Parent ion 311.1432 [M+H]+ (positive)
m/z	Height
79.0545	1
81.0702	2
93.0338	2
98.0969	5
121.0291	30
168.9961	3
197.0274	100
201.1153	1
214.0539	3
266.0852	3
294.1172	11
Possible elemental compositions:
C15H22N2O3S (+2.6 ppm), C12H26N2O3S2 (-8.3 ppm), C15H19FN2O4 (+9.8 ppm); 36 CHNOPSFCl formulas within 10 ppm
Formula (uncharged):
C15H22N2O3S
Exercise: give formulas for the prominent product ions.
294.1172 C15H20NO3S+, 197.0274 C9H9O3S+, 98.0969 C6H12N+
Name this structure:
N-(2,2-dimethylpyrrolidin-3-yl)-4-(ethanesulfonyl)benzamide
Structural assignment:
CCS(=O)(=O)c1ccc(C(=O)NC2CCNC2(C)C)cc1
Instrument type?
Bruker timsTOF Pro 2
Which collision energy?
40 eV
Collision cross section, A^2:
181.9
